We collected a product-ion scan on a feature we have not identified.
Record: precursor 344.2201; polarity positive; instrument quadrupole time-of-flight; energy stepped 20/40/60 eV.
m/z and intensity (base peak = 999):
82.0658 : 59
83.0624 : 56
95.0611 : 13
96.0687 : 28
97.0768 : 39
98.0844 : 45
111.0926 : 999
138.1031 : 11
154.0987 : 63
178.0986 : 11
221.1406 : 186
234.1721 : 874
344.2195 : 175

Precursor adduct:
[M+H]+
Exact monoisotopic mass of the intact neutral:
343.2121
Any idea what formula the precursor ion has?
C17H26N7O+
Determine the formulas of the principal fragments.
234.1721 C12H20N5+; 221.1406 C11H17N4O+; 111.0926 C6H11N2+
Q: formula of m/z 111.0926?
C6H11N2+
Identify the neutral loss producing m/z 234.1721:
C5H6N2O
Empirical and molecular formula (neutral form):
C17H25N7O
IHD?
9
Substructures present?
tertiary amine; piperazine
Resolved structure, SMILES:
Cc1nnc(CN2CCN(C)C(c3nc(C4CC4)no3)C2)n1C1CC1
